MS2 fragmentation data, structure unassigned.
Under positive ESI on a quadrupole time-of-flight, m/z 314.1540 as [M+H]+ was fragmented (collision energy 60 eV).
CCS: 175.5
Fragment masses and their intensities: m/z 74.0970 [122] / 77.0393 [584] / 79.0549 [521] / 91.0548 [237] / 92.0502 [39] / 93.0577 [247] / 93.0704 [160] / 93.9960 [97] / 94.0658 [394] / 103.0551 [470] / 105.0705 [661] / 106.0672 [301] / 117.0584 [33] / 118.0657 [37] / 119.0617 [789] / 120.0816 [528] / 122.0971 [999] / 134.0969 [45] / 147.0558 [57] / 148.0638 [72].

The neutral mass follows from [M+H]+ as 314.1540 - 1.0073 = 313.1467 Da.
Elemental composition C14H23N3O3S (+2.3 ppm, RDBE 5), picked from 33 formulas within 10 ppm.
Consistent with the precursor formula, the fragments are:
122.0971 C8H12N+, loss of C6H12N2O3S
120.0816 C8H10N+, loss of C6H14N2O3S
119.0617 C7H7N2+, loss of C7H17NO3S
105.0705 C8H9+, loss of C6H15N3O3S
103.0551 C8H7+, loss of C6H17N3O3S
79.0549 C6H7+, loss of C8H17N3O3S
77.0393 C6H5+, loss of C8H19N3O3S; phenyl
Formula C14H23N3O3S - structure CCc1cccc(NC(=O)CNS(=O)(=O)N(C)C(C)C)c1.
